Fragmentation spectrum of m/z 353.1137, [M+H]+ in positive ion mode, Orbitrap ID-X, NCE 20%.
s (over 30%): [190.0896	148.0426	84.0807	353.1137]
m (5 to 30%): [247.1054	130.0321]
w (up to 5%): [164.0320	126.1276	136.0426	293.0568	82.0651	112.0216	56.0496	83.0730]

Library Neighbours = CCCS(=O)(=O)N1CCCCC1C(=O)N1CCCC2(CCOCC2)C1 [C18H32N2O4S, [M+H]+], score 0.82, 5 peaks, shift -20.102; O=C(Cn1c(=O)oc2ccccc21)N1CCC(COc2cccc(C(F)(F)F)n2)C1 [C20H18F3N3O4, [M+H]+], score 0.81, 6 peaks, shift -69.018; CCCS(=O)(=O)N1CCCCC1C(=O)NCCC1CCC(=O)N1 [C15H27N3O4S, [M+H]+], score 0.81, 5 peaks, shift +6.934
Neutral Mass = 352.1068
Formula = C14H19F3N2O3S
Groups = sulfonamide, pyridine, pyrrolidine, trifluoromethyl
Smiles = c1ccc(C(F)(F)F)nc1OCC1CCN(S(=O)(=O)C(C)C)C1
Name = 2-{[1-(propane-2-sulfonyl)pyrrolidin-3-yl]methoxy}-6-(trifluoromethyl)pyridine
